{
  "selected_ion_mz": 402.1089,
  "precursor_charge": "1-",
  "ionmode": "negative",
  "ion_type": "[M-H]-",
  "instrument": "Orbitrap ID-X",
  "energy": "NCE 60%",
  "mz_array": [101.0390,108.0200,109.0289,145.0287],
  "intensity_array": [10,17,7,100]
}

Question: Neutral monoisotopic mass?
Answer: 403.1168
Question: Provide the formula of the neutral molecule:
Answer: C22H17N3O5
Question: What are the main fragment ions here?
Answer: 109.0289 C6H5O2-, 108.0200 C4H2N3O-, 101.0390 C8H5-
Question: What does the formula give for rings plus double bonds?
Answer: 16
Question: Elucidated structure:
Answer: O=C(Nc1cnn(CC2COc3ccccc3O2)c1)c1cc(=O)c2ccccc2o1
